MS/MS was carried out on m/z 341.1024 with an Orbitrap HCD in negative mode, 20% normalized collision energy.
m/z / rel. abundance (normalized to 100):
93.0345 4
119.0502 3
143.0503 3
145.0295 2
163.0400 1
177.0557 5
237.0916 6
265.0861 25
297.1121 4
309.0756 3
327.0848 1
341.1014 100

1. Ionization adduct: [M-H]-
2. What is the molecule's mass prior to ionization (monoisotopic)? 342.1103
3. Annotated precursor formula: C19H17O6-
4. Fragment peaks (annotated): 265.0861 C17H13O3-, 237.0916 C16H13O2-, 177.0557 C10H9O3-
5. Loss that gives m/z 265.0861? C2H4O3
6. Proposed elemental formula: C19H18O6
7. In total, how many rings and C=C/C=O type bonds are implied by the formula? 11
8. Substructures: carboxylic acid, ester, phenol, methoxy, benzene ring
9. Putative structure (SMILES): C1(C(=O)O)C(c2ccc(O)cc2)C(C(=O)OC)C1c1ccc(O)cc1
